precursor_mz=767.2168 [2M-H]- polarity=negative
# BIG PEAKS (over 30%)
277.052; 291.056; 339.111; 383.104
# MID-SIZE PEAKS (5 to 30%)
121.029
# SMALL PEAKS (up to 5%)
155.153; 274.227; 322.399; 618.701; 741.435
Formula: C23H16N2O4
Smiles: O=C1c2oc3ccccc3c(=O)c2C(c2ccc(O)cc2)N1Cc1cccnc1
Instrument: Bruker timsTOF Pro 2
Collision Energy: 60 eV
Ccs: 269.4
